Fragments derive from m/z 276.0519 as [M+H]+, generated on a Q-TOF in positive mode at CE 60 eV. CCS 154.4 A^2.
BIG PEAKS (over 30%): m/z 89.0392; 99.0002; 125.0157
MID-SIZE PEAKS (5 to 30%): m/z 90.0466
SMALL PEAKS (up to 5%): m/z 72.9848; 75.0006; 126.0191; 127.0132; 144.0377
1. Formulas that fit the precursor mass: C8H11Cl2N7 (-2.5 ppm), C11H9ClF3N3 (+3.3 ppm), C10H14Cl2F3N (-3.3 ppm), C8H7F2N5O4 (-7.2 ppm); 36 CHNOPSFCl formulas within 10 ppm
2. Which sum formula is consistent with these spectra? C11H9ClF3N3
3. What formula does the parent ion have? C11H10ClF3N3+
4. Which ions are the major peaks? 125.0157 C7H6Cl+; 89.0392 C7H5+
5. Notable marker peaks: 125.0157 = chlorobenzyl
6. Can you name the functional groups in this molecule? benzene ring; imidazole; trifluoromethyl; aryl chloride
7. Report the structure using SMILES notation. FC(F)(F)c1c[nH]c(NCc2ccccc2Cl)n1
